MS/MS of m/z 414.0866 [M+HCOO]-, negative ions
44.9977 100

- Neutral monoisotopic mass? 369.0892
- Molecular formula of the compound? C16H17ClFN3O4
- Please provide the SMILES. CCc1nnc(C2CC(O)CN2C(=O)COc2ccc(F)c(Cl)c2)o1
- Instrument: Orbitrap ID-X
- Which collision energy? merged NCE 15/20/60
